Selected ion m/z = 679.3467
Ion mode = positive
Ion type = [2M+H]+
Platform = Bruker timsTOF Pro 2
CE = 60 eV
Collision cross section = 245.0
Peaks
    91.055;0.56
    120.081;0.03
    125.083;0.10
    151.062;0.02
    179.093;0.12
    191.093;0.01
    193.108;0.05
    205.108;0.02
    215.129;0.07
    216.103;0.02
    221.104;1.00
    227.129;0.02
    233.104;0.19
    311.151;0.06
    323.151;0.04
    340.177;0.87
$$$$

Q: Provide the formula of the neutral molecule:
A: C18H21N5O2
Q: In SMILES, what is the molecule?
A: O=C(Nc1nncn1C1CC1)C1CCC(=O)N(Cc2ccccc2)C1
Q: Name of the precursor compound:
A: 1-benzyl-N-(4-cyclopropyl-4H-1,2,4-triazol-3-yl)-6-oxopiperidine-3-carboxamide
